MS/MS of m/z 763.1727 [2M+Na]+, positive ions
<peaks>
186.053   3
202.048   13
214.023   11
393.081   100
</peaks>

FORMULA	C17H14N4O6
PRECURSOR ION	C34H28N8NaO12+
SMILES	COc1ccc(-c2nonc2NC(=O)c2cccc([N+](=O)[O-])c2)cc1OC
NAME	N-[4-(3,4-dimethoxyphenyl)-1,2,5-oxadiazol-3-yl]-3-nitrobenzamide
INSTRUMENT	Bruker timsTOF Pro 2
COLLISION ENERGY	40 eV
CCS	282.8
